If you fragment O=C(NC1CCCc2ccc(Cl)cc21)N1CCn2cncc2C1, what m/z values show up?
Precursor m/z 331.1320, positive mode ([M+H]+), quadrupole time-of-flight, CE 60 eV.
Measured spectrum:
m/z	rel_int	Annotation
81.046	100	C4H5N2+
95.061	8	C5H7N2+
97.077	5	C5H9N2+
115.055	11	C9H7+
122.072	9	C6H8N3+
124.088	48	C6H10N3+
125.016	21	C7H6Cl+
127.055	2	C10H7+
128.063	8	C10H8+
129.071	31	C10H9+
130.078	48	C10H10+
165.048	16	C10H10Cl+
Collision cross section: 174.2
